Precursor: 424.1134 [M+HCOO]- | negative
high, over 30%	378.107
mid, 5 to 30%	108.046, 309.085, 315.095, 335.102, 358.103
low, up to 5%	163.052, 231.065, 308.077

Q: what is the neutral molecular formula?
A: C18H16F3N3O3
Q: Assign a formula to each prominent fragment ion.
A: 378.107 C18H15F3N3O3-, 335.102 C17H14F3N2O2-, 309.085 C15H12F3N2O2-
Q: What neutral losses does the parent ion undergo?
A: CH2O2 (formic acid from the adduct) to 378.107
Q: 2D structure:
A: Cc1cc(C(=O)N2CCNC(=O)C2c2ccc(C(F)(F)F)cc2)cc(O)n1
Q: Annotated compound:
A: 4-(2-hydroxy-6-methylpyridine-4-carbonyl)-3-[4-(trifluoromethyl)phenyl]piperazin-2-one
Q: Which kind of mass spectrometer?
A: Bruker timsTOF Pro 2
Q: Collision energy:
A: stepped 20/40/60 eV
Q: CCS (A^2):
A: 196.1
